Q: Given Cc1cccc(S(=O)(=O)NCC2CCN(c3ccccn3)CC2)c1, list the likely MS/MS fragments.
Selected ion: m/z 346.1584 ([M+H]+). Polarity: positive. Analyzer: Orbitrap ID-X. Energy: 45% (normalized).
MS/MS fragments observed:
95.0602;13 107.0602;38 109.0646;4 119.0601;4 121.0759;24
133.0758;4 146.0837;6 147.0915;7 155.0160;6 173.1073;4
175.1230;100 346.1585;43
